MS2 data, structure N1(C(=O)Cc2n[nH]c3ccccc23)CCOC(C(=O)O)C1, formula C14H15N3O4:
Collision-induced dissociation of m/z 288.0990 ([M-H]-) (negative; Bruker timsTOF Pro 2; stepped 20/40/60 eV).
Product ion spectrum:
mz_array = np.array([101.039, 129.046, 130.051, 131.059, 157.041, 200.083, 244.109, 288.099])
intensity_array = np.array([6, 2, 100, 13, 12, 4, 3, 17])
assignment = ["", "C8H5N2-", "C5H8NO3-", "C5H9NO3-", "C9H5N2O-", "C11H10N3O-", "C13H14N3O2-", "C14H14N3O4-"]
